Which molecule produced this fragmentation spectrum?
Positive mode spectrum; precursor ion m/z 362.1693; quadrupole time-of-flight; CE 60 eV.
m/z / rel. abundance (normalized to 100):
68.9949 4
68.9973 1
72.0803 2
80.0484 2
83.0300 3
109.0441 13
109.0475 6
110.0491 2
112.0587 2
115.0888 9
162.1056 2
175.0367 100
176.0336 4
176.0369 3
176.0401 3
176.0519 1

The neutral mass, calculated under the [M+NH4]+ assumption, is 362.1693 - 18.0338 = 344.1355 Da.
Taking C16H19F3N2O3 from the 72 candidates at 10 ppm (+2.0 ppm error, RDBE 7).
Consistent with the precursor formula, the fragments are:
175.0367 C8H6F3O+, loss of C8H17N3O2
68.9949 CF3+, loss of C15H23N3O3
Possible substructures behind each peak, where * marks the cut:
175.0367 *Cc1ccc(OC(F)(F)F)cc1
68.9949 *C(F)(F)F
Identified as 6-methyl-1-{2-[4-(trifluoromethoxy)phenyl]acetyl}piperidine-3-carboxamide (C16H19F3N2O3); SMILES: CC1CCC(C(N)=O)CN1C(=O)Cc1ccc(OC(F)(F)F)cc1
